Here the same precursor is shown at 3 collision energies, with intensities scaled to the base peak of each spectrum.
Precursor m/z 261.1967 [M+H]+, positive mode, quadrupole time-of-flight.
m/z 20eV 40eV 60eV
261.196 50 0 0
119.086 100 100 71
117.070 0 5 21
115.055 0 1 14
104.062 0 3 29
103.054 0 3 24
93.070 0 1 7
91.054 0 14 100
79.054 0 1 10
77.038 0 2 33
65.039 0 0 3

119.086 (C9H11+) dominates at low energy and 91.054 (C7H7+) at high energy.
1. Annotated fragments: 119.086 C9H11+, 117.070 C9H9+, 115.055 C9H7+, 104.062 C8H8+, 103.054 C8H7+, 91.054 C7H7+, 79.054 C6H7+, 77.038 C6H5+
2. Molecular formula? C16H24N2O
3. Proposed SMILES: Cc1cccc(C)c1CNC1CCCC(C(N)=O)C1
